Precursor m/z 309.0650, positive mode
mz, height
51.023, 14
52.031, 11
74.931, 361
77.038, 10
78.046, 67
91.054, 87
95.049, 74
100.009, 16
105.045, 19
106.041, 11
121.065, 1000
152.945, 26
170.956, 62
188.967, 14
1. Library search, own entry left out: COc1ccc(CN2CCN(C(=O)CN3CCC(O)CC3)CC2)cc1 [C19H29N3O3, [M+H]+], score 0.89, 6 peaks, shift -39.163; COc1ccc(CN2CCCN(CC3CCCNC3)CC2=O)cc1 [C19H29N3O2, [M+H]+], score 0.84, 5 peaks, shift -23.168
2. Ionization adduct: [M+H]+
3. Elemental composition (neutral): C12H12N4O4S
4. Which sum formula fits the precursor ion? C12H13N4O4S+
5. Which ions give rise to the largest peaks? 121.065 C8H9O+, 95.049 C6H7O+, 91.054 C7H7+, 78.046 C6H6+
6. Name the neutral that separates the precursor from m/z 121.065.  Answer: C4H4N4O3S
7. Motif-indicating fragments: 121.065 = methoxybenzyl; 91.054 = benzyl/tropylium
8. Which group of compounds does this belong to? Organoheterocyclic compounds > Azoles > Thiazoles
9. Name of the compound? AR-A014418
10. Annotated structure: COc1ccc(CNC(=O)Nc2ncc([N+](=O)[O-])s2)cc1
11. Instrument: Orbitrap ID-X
12. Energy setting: NCE 60%
